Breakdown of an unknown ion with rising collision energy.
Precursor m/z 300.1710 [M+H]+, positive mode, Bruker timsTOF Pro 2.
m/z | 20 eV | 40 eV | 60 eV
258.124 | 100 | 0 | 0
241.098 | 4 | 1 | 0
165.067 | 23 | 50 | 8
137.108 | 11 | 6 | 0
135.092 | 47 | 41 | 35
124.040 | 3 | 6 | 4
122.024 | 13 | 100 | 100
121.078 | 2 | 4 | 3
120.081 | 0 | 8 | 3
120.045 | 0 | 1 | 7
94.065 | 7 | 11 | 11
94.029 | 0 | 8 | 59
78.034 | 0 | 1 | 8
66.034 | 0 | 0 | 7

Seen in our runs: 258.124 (C14H16N3O2+) tops the low-energy scan, 122.024 (C6H4NO2+) tops the high-energy scan.
{"fragments": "258.124 C14H16N3O2+, 165.067 C8H9N2O2+, 137.108 C8H13N2+, 135.092 C8H11N2+, 122.024 C6H4NO2+, 94.065 C6H8N+, 94.029 C5H4NO+", "formula": "C17H21N3O2", "smiles": "CC(C)Oc1ccc(C(=O)N2CCn3cccc3C2C)cn1", "name": "5-{1-methyl-1H,2H,3H,4H-pyrrolo[1,2-a]pyrazine-2-carbonyl}-2-(propan-2-yloxy)pyridine"}
